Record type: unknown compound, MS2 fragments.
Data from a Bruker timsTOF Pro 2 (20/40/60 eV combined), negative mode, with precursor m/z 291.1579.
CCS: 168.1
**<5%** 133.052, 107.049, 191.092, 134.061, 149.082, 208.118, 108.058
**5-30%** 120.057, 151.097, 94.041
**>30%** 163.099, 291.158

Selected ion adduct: [M-H]-
If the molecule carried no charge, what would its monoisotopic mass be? 292.1648
Interpret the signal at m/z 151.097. C7H11N4-
Loss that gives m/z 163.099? C5H8N2O2
Anyone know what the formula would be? C13H20N6O2
What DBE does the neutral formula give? 7
What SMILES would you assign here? C1CC(c2nnc[nH]2)CCN1CC(=O)N1CCNC(=O)C1
Best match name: 4-{2-[4-(4H-1,2,4-triazol-3-yl)piperidin-1-yl]acetyl}piperazin-2-one
